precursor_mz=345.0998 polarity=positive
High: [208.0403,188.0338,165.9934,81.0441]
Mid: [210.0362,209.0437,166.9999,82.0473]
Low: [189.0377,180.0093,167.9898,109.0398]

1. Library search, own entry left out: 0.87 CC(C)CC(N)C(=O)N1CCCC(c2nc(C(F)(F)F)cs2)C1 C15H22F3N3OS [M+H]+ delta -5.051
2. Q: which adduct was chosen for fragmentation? [M+H]+
3. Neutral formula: C14H15F3N4OS
4. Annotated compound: 2-(1H-pyrazol-5-yl)-1-{3-[4-(trifluoromethyl)-1,3-thiazol-2-yl]piperidin-1-yl}ethan-1-one
5. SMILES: O=C(Cc1ccn[nH]1)N1CCCC(c2nc(C(F)(F)F)cs2)C1
6. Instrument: Bruker timsTOF Pro 2
7. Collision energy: 60 eV
8. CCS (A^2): 166.2
